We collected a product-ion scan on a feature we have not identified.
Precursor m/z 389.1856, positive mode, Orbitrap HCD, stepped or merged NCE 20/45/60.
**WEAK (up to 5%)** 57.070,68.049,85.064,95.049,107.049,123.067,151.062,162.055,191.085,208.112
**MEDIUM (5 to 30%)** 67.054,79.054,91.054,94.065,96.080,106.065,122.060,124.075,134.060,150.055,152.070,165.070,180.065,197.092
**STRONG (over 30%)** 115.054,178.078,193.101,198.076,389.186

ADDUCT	[M+H]+
NEUTRAL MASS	388.1787
FRAGMENTS	193.101 C15H13+; 178.078 C14H10+; 115.054 C9H7+
DIAGNOSTIC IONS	91.054 = benzyl/tropylium
FORMULA	C24H24N2O3
GROUPS	amide; benzene ring
SMILES	O=C(c1coc(C2CCOCC2)n1)N1Cc2ccccc2C(c2ccccc2)C1
NAME	2-[2-(oxan-4-yl)-1,3-oxazole-4-carbonyl]-4-phenyl-1,2,3,4-tetrahydroisoquinoline
